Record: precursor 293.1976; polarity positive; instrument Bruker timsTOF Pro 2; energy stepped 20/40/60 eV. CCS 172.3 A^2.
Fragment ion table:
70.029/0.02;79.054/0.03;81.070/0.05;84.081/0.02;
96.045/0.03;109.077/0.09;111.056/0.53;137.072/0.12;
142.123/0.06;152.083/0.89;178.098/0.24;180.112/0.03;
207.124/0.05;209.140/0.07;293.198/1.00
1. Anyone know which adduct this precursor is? [M+H]+
2. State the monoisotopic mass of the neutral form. 292.1899
3. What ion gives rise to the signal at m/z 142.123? C8H16NO+
4. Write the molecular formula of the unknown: C15H24N4O2
5. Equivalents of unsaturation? 6
6. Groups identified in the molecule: methoxy; tertiary amine; aniline nitrogen; piperazine; pyrimidine
7. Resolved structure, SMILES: COc1cc(N2CCN(CCC3CCCO3)CC2)ncn1
8. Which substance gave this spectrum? 4-methoxy-6-{4-[2-(oxolan-2-yl)ethyl]piperazin-1-yl}pyrimidine
